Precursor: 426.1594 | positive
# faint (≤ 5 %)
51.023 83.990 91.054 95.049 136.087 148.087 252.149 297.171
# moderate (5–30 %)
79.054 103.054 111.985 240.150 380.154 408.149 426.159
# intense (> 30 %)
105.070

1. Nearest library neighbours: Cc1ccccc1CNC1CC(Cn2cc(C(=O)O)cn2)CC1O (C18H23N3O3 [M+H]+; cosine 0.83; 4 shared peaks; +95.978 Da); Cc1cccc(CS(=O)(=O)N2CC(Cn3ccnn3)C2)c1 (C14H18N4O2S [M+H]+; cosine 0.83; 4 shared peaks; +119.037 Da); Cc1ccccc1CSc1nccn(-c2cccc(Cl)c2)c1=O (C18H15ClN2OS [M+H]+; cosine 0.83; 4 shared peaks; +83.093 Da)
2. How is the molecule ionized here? [M+H]+
3. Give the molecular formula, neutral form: C21H23N5O3S
4. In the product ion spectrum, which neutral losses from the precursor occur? H2O (water) to 408.149, CH2O2 (formic acid (or H2O + CO)) to 380.154
5. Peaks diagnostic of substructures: 91.054 = benzyl/tropylium
6. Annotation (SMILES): O=C(c1cncs1)N1CCC(Cc2cn(CCc3ccccc3)nn2)(C(=O)O)CC1
7. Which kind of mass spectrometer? Orbitrap ID-X, MSn scans merged into one pseudo-MS2
8. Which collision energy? merged NCE 15/20/30/40/60
